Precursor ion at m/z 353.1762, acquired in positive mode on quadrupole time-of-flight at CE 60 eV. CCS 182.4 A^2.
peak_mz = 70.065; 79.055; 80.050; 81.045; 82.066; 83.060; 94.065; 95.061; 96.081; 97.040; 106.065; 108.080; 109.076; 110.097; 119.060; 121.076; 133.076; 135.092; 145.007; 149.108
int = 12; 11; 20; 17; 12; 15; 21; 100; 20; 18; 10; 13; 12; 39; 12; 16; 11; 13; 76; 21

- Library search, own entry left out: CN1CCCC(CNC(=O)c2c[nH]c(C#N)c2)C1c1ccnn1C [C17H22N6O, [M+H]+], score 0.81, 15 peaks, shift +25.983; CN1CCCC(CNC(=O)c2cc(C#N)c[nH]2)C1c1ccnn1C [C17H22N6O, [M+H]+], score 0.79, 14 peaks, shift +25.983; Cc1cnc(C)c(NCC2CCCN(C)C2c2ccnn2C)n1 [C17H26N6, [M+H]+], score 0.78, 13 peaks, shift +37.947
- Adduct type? [M+H]+
- Best-fit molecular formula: C15H24N6O2S
- What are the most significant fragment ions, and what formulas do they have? 149.108 C9H13N2+; 145.007 C4H5N2O2S+; 110.097 C7H12N+; 96.081 C6H10N+; 95.061 C5H7N2+; 94.065 C6H8N+; 81.045 C4H5N2+; 80.050 C5H6N+
- So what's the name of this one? 1-methyl-N-{[(2R,3S)-1-methyl-2-(1-methyl-1H-pyrazol-5-yl)piperidin-3-yl]methyl}-1H-pyrazole-4-sulfonamide
- Proposed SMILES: CN1CCCC(CNS(=O)(=O)c2cnn(C)c2)C1c1ccnn1C
